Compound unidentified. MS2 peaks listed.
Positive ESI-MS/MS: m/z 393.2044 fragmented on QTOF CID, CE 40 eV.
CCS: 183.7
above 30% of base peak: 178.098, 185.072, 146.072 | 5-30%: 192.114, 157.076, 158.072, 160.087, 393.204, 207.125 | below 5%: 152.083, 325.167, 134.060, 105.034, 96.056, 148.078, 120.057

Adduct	[M+H]+
Neutral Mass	392.1961
Precursor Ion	C21H25N6O2+
Fragments	207.125 C10H15N4O+, 192.114 C10H14N3O+, 185.072 C11H9N2O+, 178.098 C9H12N3O+, 160.087 C9H10N3+, 158.072 C9H8N3+, 157.076 C10H9N2+, 146.072 C8H8N3+
Diagnostic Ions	105.034 = benzoyl
Formula	C21H24N6O2
Rdbe	13
Groups	amide, methoxy, aniline nitrogen, benzene ring, pyrrolidine, pyrazole, pyrimidine
Smiles	COC1CC(CNC(=O)c2ccc(Cn3cccn3)cc2)N(c2ccncn2)C1
